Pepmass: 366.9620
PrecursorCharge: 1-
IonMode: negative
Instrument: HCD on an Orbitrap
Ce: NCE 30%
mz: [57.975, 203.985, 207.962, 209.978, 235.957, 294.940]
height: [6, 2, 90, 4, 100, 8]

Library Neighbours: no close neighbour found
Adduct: [M-H]-
Neutral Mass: 367.9692
Formula: C14H9ClN2O4S2
Fragments: 294.940 C11H4ClN2O2S2-
Smiles: O=C(O)CCn1c(O)c(C2=c3cc(Cl)ccc3=NC2=O)sc1=S
